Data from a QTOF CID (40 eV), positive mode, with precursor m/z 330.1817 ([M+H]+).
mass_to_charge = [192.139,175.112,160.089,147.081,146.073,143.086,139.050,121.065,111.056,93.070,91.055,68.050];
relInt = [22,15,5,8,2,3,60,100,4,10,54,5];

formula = C18H23N3O3
smiles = COc1ccccc1CC1CCCN1C(=O)CCc1nc(C)no1
name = 1-{2-[(2-methoxyphenyl)methyl]pyrrolidin-1-yl}-3-(3-methyl-1,2,4-oxadiazol-5-yl)propan-1-one
